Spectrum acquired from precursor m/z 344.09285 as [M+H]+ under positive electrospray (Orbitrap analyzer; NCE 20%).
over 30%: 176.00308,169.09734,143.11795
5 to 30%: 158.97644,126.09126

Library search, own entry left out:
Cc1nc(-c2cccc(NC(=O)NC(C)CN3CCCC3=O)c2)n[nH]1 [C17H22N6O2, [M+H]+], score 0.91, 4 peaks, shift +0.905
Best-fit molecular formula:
C15H19Cl2N3O2
Exercise: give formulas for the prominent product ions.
176.00308 C7H8Cl2N+, 169.09734 C8H13N2O2+, 158.97644 C7H5Cl2+, 143.11795 C7H15N2O+, 126.09126 C7H12NO+
Structure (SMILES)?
CC(CN1CCCC1=O)NC(=O)NCc1cccc(Cl)c1Cl
